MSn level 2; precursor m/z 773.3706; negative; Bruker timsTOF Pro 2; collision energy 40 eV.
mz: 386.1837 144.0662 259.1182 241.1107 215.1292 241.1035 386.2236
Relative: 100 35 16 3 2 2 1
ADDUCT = [2M-H]-
FORMULA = C19H25N5O4
PRECURSOR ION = C38H49N10O8-
FRAGMENTS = 386.1837 C19H24N5O4-; 144.0662 C6H10NO3-
RDBE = 10
SMILES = Cc1cc(C)nc(-n2nc(C)c(CC(=O)N3CCOC(CC(=O)O)C3)c2C)n1
